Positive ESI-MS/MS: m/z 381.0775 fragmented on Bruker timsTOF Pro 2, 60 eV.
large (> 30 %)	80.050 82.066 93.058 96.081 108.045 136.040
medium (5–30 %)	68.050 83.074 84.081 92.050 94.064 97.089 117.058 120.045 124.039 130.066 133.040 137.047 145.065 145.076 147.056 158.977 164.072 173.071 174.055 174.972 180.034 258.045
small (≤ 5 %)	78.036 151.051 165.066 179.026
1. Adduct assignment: [M+H]+
2. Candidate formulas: C10H18F2N2O9S (+0.3 ppm), C18H18Cl2N2O3 (+2.0 ppm), C13H23ClF2O4S2 (+2.1 ppm), C16H14ClF5N2O (-3.3 ppm), C17H15F2N2O4P (-9.3 ppm); 185 CHNOPSFCl formulas within 10 ppm
3. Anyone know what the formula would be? C18H18Cl2N2O3
4. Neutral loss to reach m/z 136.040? C11H13Cl2NO
5. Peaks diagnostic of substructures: 84.081 = tetrahydropyridinium (piperidine type)
6. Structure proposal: c1cnc(CN2CCCC(Oc3ccc(Cl)c(Cl)c3)C2)c(C(=O)O)c1
